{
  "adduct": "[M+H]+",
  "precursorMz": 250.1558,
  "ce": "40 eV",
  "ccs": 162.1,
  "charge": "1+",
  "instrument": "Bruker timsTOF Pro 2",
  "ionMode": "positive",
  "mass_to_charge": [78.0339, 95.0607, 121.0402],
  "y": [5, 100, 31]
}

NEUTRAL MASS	249.1477
FORMULA	C13H19N3O2
SMILES	O=C(NCC1(O)CCCCC1)Nc1ccncc1
